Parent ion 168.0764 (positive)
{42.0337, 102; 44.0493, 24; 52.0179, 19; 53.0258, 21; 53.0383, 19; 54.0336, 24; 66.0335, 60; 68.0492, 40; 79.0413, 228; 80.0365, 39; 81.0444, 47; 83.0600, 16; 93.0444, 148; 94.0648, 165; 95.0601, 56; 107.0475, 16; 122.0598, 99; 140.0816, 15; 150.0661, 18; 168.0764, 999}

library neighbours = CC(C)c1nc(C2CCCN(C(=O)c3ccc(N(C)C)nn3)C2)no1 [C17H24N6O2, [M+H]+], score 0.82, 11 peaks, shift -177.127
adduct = [M+H]+
neutral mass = 167.0695
formula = C7H9N3O2
precursor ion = C7H10N3O2+
fragments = 93.0444 C5H5N2+; 81.0444 C4H5N2+; 80.0365 C4H4N2+; 42.0337 C2H4N+
groups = carboxylic acid
smiles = CN(C)c1ccc(C(=O)O)nn1
name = 6-(dimethylamino)pyridazine-3-carboxylic acid
instrument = Orbitrap ID-X
collision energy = merged NCE 20/45/60
